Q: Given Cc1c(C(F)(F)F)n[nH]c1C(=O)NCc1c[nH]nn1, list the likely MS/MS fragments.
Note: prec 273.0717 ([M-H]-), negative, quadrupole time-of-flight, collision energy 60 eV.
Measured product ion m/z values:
strong (>30%): 109.0203 129.0273
medium (5-30%): 79.0302 82.0078 89.0137 149.0300
weak (<5%): 68.9950 149.0339
